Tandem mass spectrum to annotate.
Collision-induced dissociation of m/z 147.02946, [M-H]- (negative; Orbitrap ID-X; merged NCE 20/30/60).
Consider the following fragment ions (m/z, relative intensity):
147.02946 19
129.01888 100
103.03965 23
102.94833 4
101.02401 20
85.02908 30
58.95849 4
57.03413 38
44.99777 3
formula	C5H8O5
name	(2S)-2-hydroxypentanedioic acid
smiles	O=C(O)CCC(O)C(=O)O
